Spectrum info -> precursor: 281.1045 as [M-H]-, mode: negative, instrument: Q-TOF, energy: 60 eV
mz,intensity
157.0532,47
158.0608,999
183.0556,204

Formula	C15H14N4O2
Fragments	183.0556 C11H7N2O-; 158.0608 C10H8NO-
Rdbe	11
Smiles	Cc1c(C(=O)NCc2ncc[nH]2)c(O)nc2ccccc12
Name	2-hydroxy-N-[(1H-imidazol-2-yl)methyl]-4-methylquinoline-3-carboxamide
